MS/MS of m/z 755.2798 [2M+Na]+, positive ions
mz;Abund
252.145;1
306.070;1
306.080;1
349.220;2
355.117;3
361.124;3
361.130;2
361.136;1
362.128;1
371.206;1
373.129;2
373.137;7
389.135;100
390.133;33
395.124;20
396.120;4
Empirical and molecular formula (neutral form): C18H18N6O3
Connectivity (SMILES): C(=O)(Nc1cccc(-c2nnnn2C2CC2)c1)C(C)NC(=O)c1ccco1
Instrument: Bruker timsTOF Pro 2
Collision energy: 40 eV
CCS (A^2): 253.4
